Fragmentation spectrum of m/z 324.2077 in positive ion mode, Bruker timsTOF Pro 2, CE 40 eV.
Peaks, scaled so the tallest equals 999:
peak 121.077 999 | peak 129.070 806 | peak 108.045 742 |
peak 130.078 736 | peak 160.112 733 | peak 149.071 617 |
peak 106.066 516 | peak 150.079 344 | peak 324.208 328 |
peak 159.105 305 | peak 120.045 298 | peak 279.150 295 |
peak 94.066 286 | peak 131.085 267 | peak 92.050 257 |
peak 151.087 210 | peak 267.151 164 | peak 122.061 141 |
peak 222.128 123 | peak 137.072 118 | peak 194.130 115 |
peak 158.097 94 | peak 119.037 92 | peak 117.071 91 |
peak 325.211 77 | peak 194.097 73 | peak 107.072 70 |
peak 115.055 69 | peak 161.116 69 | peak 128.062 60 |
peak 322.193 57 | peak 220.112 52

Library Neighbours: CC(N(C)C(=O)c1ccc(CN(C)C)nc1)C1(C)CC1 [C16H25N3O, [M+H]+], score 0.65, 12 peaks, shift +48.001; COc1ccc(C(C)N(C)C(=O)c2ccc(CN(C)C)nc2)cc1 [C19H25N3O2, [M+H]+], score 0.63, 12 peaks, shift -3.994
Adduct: [M+H]+
Neutral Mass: 323.1998
Formula: C20H25N3O
Fragments: 129.070 C10H9+; 121.077 C7H9N2+; 108.045 C6H6NO+
Smiles: c12ccccc1CC(N(C)C(=O)c1ccc(CN(C)C)nc1)CC2
Name: 6-[(dimethylamino)methyl]-N-methyl-N-(1,2,3,4-tetrahydronaphthalen-2-yl)pyridine-3-carboxamide
